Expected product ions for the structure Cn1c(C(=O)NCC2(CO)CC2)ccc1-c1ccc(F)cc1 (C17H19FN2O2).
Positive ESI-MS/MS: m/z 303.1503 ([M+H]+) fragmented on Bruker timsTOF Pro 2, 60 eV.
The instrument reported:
m/z 127.0547 <6> / 133.0456 <100> / 146.0534 <5> / 147.0607 <6> / 161.0637 <2> / 202.0666 <5>
